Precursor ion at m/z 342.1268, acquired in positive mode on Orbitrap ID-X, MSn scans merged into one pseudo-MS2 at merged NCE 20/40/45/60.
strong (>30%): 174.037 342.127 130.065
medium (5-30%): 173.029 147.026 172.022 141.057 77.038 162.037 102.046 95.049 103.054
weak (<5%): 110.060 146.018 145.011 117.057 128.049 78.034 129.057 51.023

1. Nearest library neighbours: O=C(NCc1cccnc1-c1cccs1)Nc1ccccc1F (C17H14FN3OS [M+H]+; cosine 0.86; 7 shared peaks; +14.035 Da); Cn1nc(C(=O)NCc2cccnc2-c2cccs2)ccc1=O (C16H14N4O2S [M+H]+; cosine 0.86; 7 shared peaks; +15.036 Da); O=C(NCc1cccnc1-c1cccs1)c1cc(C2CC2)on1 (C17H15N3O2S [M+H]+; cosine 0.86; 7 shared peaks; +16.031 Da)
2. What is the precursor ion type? [M+H]+
3. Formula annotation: C18H19N3O2S
4. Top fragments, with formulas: 174.037 C10H8NS+; 173.029 C10H7NS+; 172.022 C10H6NS+; 162.037 C9H8NS+; 77.038 C6H5+
5. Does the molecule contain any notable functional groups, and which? amide, pyridine, thiophene
6. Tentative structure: Cc1noc(C)c1CCC(=O)NCc1cccnc1-c1cccs1
